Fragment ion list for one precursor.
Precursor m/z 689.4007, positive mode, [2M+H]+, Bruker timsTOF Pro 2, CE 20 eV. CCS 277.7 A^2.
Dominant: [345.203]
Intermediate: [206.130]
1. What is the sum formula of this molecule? C17H24N6O2
2. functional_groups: amide; lactam; pyrazole
3. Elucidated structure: Cc1cc(C(=O)NCC2CCC(=O)N(C)C2c2cnn(C)c2)nn1C
